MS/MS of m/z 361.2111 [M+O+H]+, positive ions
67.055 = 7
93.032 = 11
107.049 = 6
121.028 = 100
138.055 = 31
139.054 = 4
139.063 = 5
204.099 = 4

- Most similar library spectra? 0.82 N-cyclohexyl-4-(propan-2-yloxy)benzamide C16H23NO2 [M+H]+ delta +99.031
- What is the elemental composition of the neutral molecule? C20H28N2O3
- Any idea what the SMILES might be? O=C(NC1CCCC1N1CCC(O)C1)c1ccc(OC2CCC2)cc1
- Which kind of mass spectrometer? Bruker timsTOF Pro 2
- Collision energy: 60 eV
- CCS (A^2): 197.8
